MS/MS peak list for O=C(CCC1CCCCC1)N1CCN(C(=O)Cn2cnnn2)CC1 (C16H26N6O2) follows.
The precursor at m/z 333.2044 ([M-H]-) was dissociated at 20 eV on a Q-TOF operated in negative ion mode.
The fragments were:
140.0821 : 28
154.1233 : 28 (C9H16NO-)
168.1391 : 52 (C10H18NO-)
223.1812 : 999 (C13H23N2O-)
278.1859 : 53
333.2056 : 93 (C16H25N6O2-)
